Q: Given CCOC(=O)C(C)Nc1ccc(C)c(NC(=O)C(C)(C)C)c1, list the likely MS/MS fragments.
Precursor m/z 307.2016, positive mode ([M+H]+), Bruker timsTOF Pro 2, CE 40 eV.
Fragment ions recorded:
strong, 30-100%	233.1654 [C14H21N2O+]
medium, 5-30%	149.1078 [C9H13N2+], 150.0920 [C9H12NO+], 206.1423 [C12H18N2O+]
weak, 0-5%	149.0721 [C8H9N2O+], 122.0853 [C7H10N2+], 132.0811 [C9H10N+], 107.0736 [C7H9N+], 159.0923 [C10H11N2+], 121.0768 [C7H9N2+]
Collision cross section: 181.8
